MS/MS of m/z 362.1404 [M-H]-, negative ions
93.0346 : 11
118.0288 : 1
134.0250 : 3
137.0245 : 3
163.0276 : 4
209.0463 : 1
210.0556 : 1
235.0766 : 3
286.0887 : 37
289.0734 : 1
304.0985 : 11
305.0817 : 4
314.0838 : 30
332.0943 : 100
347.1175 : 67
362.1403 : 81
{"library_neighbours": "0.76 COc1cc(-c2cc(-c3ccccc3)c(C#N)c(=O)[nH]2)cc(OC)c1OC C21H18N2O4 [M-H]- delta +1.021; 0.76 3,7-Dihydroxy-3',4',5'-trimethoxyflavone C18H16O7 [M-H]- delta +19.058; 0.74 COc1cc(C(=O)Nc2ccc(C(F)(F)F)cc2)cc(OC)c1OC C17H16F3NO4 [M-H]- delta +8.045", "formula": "C22H21NO4", "smiles": "c1cc(Oc2ccccc2)cc(C(=O)Nc2cc(OC)c(OC)cc2C)c1", "instrument": "Bruker timsTOF Pro 2", "collision_energy": "20/40/60 eV combined", "ccs": "198.4"}
